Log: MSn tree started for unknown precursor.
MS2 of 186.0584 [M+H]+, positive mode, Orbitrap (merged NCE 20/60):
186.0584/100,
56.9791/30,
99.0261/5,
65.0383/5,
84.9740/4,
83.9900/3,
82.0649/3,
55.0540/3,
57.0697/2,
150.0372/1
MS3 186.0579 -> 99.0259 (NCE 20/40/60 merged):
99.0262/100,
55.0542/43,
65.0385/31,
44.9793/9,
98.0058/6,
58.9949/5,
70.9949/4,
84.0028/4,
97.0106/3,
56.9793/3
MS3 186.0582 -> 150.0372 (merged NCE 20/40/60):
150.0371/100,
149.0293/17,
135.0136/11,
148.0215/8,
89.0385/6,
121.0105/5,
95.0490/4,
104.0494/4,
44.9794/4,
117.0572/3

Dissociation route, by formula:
C8H12NO2S+ -(H4O2)-> C8H8NS+
FORMULA: C8H11NO2S
NAME: 2-(2-methylpropyl)-1,3-thiazole-4-carboxylic acid
SMILES: CC(C)Cc1nc(C(=O)O)cs1
